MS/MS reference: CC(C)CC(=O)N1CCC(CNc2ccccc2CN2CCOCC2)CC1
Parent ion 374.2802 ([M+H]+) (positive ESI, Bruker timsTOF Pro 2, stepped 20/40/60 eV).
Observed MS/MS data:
96.0812 440 C6H10N+
152.1440 21 C10H18N+
186.1280 185 C13H16N+
203.1545 48 C13H19N2+
287.2127 999 C18H27N2O+
374.2806 20 C22H36N3O2+
CCS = 187.6
